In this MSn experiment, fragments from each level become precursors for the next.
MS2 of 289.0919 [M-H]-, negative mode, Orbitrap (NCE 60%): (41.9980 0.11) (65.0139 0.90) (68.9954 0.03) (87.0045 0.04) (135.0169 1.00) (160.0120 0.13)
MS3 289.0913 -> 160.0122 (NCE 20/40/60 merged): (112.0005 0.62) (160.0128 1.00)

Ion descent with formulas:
C11H12F3N4O2- -(C6H11NO2)-> C5HF3N3-
formula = C11H13F3N4O2
smiles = NC(=O)C1CCCN(C(=O)c2cc(C(F)(F)F)[nH]n2)C1
